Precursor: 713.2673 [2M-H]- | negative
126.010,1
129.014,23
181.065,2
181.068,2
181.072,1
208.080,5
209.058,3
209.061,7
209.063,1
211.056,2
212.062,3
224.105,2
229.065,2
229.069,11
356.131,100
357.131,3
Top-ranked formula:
C17H21F2NO5
Precursor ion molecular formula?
C34H41F4N2O10-
Annotation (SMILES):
c1cc(OC(C(=O)N2CCOC(CC(=O)O)C2)C(C)C)c(F)cc1F
Chemical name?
2-{4-[2-(2,4-difluorophenoxy)-3-methylbutanoyl]morpholin-2-yl}acetic acid
Instrument:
Bruker timsTOF Pro 2
Energy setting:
20/40/60 eV combined
CCS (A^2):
253.2
